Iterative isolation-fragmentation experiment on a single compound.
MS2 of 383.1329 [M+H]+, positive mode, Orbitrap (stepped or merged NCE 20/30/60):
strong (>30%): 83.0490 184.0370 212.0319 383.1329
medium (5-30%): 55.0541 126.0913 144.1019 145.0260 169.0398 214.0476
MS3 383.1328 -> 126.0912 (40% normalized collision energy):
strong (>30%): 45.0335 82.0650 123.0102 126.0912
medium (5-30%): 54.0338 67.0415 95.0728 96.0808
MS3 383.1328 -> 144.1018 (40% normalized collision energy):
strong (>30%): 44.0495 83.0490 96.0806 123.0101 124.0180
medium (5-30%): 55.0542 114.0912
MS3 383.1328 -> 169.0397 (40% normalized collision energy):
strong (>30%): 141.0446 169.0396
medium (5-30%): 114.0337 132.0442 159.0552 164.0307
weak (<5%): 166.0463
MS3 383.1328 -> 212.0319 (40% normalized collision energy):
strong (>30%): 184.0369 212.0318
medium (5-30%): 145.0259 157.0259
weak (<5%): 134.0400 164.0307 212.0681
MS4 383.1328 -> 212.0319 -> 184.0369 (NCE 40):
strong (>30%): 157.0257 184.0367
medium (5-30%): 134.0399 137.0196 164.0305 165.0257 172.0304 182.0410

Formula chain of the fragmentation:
C17H18F3N4O3+ -(C10H6F3N3O2)-> C7H12NO+
C17H18F3N4O3+ -(C10H4F3N3O)-> C7H14NO2+
{"formula": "C17H17F3N4O3", "smiles": "O=C(c1cn(-c2cccc(C(F)(F)F)c2)nn1)N1CCOCC12CCOC2"}
